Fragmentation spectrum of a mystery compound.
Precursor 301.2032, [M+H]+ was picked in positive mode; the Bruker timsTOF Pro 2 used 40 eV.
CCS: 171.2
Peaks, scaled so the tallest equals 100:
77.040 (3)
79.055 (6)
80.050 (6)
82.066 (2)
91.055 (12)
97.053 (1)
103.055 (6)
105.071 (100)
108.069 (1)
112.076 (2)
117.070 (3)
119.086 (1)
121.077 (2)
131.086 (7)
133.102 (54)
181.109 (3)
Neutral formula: C17H24N4O. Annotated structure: N1(CCc2ccccc2CC)CC(OC)C(c2c[nH]nn2)C1.
